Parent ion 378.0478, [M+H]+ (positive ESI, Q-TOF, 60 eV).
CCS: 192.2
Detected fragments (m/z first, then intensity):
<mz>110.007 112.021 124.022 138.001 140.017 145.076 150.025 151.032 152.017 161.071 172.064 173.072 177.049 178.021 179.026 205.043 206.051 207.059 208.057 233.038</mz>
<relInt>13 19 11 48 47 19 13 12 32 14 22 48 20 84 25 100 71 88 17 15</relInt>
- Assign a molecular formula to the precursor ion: C17H14ClFN3O2S+
- Which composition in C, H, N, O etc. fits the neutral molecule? C17H13ClFN3O2S
- Putative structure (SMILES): Cc1c(C(=O)Nc2ccc(F)c(Cl)c2)sc2nc3n(c(=O)c12)CCC3
